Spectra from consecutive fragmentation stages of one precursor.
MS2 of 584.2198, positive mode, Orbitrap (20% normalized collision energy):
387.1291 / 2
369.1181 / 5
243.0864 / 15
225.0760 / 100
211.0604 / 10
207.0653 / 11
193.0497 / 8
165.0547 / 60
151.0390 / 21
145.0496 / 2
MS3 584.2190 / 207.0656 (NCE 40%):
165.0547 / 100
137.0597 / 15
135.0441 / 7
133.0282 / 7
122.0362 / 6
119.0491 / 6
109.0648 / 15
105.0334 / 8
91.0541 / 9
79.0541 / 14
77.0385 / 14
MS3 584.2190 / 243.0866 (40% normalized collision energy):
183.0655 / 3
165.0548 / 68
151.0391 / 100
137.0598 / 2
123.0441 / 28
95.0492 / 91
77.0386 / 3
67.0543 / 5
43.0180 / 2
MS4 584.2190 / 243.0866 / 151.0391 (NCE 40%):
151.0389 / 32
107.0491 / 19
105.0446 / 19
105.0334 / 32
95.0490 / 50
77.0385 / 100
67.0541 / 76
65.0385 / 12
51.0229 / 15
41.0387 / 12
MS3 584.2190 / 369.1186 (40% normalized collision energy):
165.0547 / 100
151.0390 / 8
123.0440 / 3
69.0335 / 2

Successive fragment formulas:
C23H38NO16+, minus C12H27NO12 gives C11H11O4+
C23H38NO16+, minus C12H23NO10 gives C11H15O6+, minus C3H8O3 gives C8H7O3+
C23H38NO16+, minus C6H17NO7 gives C17H21O9+
{"adduct": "[M+NH4]+", "formula": "C23H34O16", "name": "Methyl glucooleoside", "smiles": "CC=C1C(OC2OC(CO)C(O)C(O)C2O)OC=C(C(=O)OC)C1CC(=O)OC1OC(CO)C(O)C(O)C1O"}
